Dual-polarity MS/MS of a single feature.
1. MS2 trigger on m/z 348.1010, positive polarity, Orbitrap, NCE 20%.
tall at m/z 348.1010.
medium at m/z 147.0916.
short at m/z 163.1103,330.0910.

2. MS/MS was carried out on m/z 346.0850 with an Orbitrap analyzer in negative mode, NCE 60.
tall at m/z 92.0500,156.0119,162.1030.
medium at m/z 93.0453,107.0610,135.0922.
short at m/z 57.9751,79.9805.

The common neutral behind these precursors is 347.0937 from 348.1010 as [M+H]+; 347.0923 from 346.0850 as [M-H]-.
formula	C16H17N3O4S
fragments	from the [M-H]- precursor, 162.1030 C9H12N3-; 156.0119 C6H6NO2S-; 107.0610 C6H7N2-; 93.0453 C5H5N2-; 92.0500 C6H6N-
smiles	Cc1ncc2c(n1)CCC(NS(=O)(=O)c1cccc(C(=O)O)c1)C2
